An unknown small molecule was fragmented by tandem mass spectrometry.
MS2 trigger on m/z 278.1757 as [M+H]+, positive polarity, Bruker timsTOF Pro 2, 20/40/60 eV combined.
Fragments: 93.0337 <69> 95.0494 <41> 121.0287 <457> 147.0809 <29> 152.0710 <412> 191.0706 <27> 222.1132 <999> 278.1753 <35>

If [M+H]+ is correct, the neutral compound is 278.1757 - 1.0073 = 277.1684 Da.
Considering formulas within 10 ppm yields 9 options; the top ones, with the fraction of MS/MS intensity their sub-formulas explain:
C9H23N7OS -0.2 ppm, 2%
C16H23NO3 +2.3 ppm, 100%
C14H25F2NS +3.1 ppm, 50%
C9H20FN7O2 +7.8 ppm, 3%
A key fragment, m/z 121.0287, matches C7H5O2+ derived from C16H23NO3 and has no counterpart in C14H25F2NS.
Formula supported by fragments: C16H23NO3, +2.3 ppm, RDBE 6.
Here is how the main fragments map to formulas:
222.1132 C12H16NO3+, loss of butene (C4H8)
152.0710 C8H10NO2+, loss of C8H14O
121.0287 C7H5O2+, loss of C9H19NO
95.0494 C6H7O+, loss of C10H17NO2
93.0337 C6H5O+, loss of C10H19NO2
Likely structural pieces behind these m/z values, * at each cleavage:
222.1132 *OC1CC(Oc2ccc(C(=O)NC)cc2)C1
152.0710 *Oc1ccc(C(=O)NC)cc1
121.0287 *Oc1ccc(C(*)=O)cc1
95.0494 *Oc1ccc(*)cc1
The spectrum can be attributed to 4-[3-(tert-butoxy)cyclobutoxy]-N-methylbenzamide, C16H23NO3, CNC(=O)c1ccc(OC2CC(OC(C)(C)C)C2)cc1.
Similar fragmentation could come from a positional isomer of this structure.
